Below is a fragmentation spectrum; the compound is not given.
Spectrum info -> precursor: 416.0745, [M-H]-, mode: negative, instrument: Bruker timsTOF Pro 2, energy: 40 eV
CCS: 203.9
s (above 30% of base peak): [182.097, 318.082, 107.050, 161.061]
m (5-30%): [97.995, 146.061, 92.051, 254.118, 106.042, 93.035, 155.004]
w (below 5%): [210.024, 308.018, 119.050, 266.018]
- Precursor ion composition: C19H18N3O4S2-
- Suggest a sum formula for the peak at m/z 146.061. C9H8NO-
- How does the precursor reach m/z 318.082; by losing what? C3H2N2S
- Which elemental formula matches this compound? C19H19N3O4S2
- Groups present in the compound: amide, aniline nitrogen, sulfonamide, benzene ring, thiazole
- Structure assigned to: 2-(3-methylphenoxy)-N-{4-[(1,3-thiazol-2-yl)sulfamoyl]phenyl}propanamide
- Give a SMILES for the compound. Cc1cccc(OC(C)C(=O)Nc2ccc(S(=O)(=O)Nc3nccs3)cc2)c1
